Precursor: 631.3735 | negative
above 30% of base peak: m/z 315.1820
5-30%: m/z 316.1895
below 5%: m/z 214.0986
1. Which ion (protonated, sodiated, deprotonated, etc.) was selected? [2M-H]-
2. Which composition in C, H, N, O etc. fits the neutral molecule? C17H24N4O2
3. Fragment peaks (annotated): 315.1820 C17H23N4O2-, 214.0986 C12H12N3O-
4. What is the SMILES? CC(C)C(NC(=O)N1CCCC(O)C1)c1nc2ccccc2[nH]1
5. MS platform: Bruker timsTOF Pro 2
6. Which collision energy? 20 eV
7. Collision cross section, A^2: 236.6
